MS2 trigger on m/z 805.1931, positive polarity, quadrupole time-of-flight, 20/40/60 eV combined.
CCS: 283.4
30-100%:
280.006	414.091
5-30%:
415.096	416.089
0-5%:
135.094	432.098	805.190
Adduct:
[2M+Na]+
MolecularFormula:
C18H16ClF2N5O
Can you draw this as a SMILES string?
Cn1ncc2c1CCCC2Nc1cnn(-c2ccc(F)cc2F)c(=O)c1Cl
